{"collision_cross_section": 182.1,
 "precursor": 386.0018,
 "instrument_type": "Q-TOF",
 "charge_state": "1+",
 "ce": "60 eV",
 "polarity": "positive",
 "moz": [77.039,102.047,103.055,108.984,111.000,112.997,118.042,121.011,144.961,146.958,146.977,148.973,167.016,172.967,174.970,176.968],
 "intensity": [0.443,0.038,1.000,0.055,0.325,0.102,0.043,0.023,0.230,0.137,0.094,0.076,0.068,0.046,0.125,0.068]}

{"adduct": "[M+H]+", "candidate_formulas": "C16H13Cl2NO4S (+0.8 ppm), C15H5ClFN7OS (-0.9 ppm), C10H13ClF4NO4PS (+4.6 ppm), C9H7ClF3N7O3S (-6.9 ppm), C9H18Cl2NO7PS (+6.9 ppm); 172 CHNOPSFCl formulas within 10 ppm", "formula": "C16H13Cl2NO4S", "rdbe": "10", "smiles": "O=C(COc1ccc(Cl)cc1Cl)NC1CS(=O)(=O)c2ccccc21"}
